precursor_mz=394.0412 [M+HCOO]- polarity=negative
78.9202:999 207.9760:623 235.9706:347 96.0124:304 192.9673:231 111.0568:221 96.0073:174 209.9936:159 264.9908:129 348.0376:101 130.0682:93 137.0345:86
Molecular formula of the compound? C15H16BrN3O2. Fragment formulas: 192.9673 C9H6Br-; 111.0568 C5H7N2O-; 78.9202 Br-. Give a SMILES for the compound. Cc1cc(CNC(=O)NC2CCc3c(Br)cccc32)on1. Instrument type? Bruker timsTOF Pro 2. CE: 40 eV. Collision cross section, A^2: 187.3.
